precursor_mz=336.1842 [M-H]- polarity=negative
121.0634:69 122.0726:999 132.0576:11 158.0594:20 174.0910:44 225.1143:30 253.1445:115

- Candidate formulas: C19H23N5O (+3.6 ppm), C15H28FNO6 (+4.2 ppm), C18H27NO5 (+7.6 ppm), C13H28FN5O2S (-9.8 ppm); 21 CHNOPSFCl formulas within 10 ppm
- Best-fit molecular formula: C19H23N5O
- Candidate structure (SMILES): O=C(NC1CC1)C(c1ccccc1)N1CCn2c(nnc2C2CC2)C1
- Instrument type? Bruker timsTOF Pro 2
- Collision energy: stepped 20/40/60 eV
- Collision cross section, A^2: 190.3
